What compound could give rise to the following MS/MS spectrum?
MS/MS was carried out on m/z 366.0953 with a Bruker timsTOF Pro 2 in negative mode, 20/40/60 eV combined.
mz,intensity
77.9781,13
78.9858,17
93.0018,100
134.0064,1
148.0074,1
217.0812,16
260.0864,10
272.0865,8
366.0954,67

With [M-H]- as the ion type, we get M = 366.0953 + 1.0073 = 367.1026.
Mass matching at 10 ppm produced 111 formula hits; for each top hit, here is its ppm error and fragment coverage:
C10H20F3N3O6S +0.2 ppm, 100%
C16H21N3O3S2 +0.4 ppm, 100%
C12H17F3N5O3P +1.3 ppm, 100%
Fragment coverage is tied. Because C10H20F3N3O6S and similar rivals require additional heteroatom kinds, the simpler C16H21N3O3S2 is chosen (+0.4 ppm; RDBE 8).
Peak-by-peak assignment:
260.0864 C13H14N3OS-, loss of C3H6O2S
217.0812 C12H13N2S-, loss of C4H7NO3S
93.0018 C2H5O2S-, loss of C14H15N3OS
78.9858 CH3O2S-, loss of C15H17N3OS
77.9781 CH2O2S-, loss of C15H18N3OS
Everything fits C1(c2nc3ccccc3s2)CCN(C(=O)NCCS(C)(=O)=O)CC1, a C16H21N3O3S2 molecule.
